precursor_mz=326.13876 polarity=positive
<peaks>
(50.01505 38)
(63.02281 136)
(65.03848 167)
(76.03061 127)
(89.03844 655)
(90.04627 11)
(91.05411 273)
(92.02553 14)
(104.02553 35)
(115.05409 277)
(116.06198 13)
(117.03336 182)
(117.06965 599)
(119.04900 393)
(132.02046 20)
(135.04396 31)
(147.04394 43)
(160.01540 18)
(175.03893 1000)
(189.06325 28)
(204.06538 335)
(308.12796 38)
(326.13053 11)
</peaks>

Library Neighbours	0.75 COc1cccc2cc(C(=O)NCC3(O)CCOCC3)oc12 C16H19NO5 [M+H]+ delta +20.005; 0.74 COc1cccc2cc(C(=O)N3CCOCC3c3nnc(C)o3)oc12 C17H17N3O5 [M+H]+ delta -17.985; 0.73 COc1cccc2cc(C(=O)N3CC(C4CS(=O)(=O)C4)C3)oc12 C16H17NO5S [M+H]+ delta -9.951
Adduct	[M+H]+
Candidate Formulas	C19H19NO4 (+0.2 ppm), C12H19N7O2S (-1.9 ppm), C12H16F5N5 (-3.4 ppm), C20H15N5 (-3.9 ppm), C14H28ClNOS2 (+4.3 ppm); 23 CHNOPSFCl formulas within 5 ppm
Formula	C19H19NO4
Diagnostic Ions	91.05411 = benzyl/tropylium
Smiles	c1(OC)cccc2cc(C(=O)NCCC(O)c3ccccc3)oc12
Instrument	Orbitrap ID-X, MSn scans merged into one pseudo-MS2
Collision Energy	merged NCE 20/30/40/60
